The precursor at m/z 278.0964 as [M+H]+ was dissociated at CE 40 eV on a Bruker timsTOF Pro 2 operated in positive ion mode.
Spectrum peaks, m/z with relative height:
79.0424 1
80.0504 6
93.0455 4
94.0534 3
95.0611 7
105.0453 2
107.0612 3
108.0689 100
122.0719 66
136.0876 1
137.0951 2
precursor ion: C13H16N3O2S+
formula: C13H15N3O2S
rdbe: 8
smiles: CN(C)c1ccncc1NS(=O)(=O)c1ccccc1
